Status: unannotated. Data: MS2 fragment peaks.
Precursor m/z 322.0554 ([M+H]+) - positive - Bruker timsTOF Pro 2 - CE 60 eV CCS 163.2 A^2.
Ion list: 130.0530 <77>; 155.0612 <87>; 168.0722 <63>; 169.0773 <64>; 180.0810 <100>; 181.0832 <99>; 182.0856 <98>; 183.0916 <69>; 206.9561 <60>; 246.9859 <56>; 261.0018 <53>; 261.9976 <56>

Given [M+H]+, one obtains M = 322.0554 - 1.0073 = 321.0481 Da.
Allowing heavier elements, C14H16BrN3O fits at +1.4 ppm (RDBE 8).
Candidate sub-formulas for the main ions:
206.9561 C8H4BrN2+, loss of C6H13NO
183.0916 C12H11N2+, loss of C2H6BrNO
182.0856 C12H10N2+, loss of C2H7BrNO
180.0810 C13H10N+, loss of CH7BrN2O
169.0773 C11H9N2+, loss of C3H8BrNO
155.0612 C10H7N2+, loss of C4H10BrNO
130.0530 C8H6N2+, loss of C6H11BrNO
Pretty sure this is N#Cc1cc(Br)ccc1N1CCCC(CC(N)=O)C1 - formula checks out as C14H16BrN3O.
